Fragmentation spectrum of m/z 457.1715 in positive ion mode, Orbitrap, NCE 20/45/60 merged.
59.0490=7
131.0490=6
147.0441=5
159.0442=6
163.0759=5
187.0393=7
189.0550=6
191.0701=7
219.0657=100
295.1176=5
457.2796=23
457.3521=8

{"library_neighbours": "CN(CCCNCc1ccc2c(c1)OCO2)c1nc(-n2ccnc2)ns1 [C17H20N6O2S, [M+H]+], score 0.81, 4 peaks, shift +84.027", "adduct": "[M+H]+", "candidate_formulas": "C13H32ClF2N6O3PS (-1.9 ppm), C17H24F4N4O6 (+2.2 ppm), C21H28O11 (+2.3 ppm); 131 CHNOPSFCl formulas within 5 ppm", "formula": "C21H28O11", "rdbe": "8", "class": "Lipids and lipid-like molecules > Fatty Acyls > Fatty acyl glycosides", "smiles": "O(C1OC(CO)C(O)C(O)C1O)C(c1cc2ccc(=O)oc2cc1OC)C(O)C(C)(C)O"}
